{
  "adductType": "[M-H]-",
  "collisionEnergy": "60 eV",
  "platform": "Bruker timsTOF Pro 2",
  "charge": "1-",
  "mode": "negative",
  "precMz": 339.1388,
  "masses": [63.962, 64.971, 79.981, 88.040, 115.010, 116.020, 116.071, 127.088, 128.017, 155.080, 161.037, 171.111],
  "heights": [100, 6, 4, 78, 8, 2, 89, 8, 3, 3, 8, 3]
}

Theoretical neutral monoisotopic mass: 340.1457
Which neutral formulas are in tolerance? C16H24N2O4S (+1.2 ppm), C17H20N6S (-2.8 ppm), C14H27ClFN2O2P (-6.5 ppm), C15H27F2O2PS (+6.9 ppm), C15H27Cl2FN2O (-7.0 ppm); 57 CHNOPSFCl formulas within 10 ppm
Formula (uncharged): C16H24N2O4S
What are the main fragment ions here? 127.088 C6H11N2O-; 116.071 C5H10NO2-; 115.010 C4H5NOS-; 88.040 C3H6NO2-; 63.962 O2S-
Functional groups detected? amide; methoxy; sulfonamide; benzene ring; piperidine
Resolved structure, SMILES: COCC(=O)N1CCC(NS(=O)(=O)Cc2ccccc2C)CC1
